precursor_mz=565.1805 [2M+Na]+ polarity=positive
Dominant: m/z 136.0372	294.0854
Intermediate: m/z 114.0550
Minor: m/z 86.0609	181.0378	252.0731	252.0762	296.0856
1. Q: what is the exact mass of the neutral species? 271.0957
2. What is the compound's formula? C14H13N3O3
3. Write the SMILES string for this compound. CC(=O)N(C)Cc1nc(-c2cc3ccccc3o2)no1
4. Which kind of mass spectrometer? Bruker timsTOF Pro 2
5. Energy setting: 40 eV
6. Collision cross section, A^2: 216.1
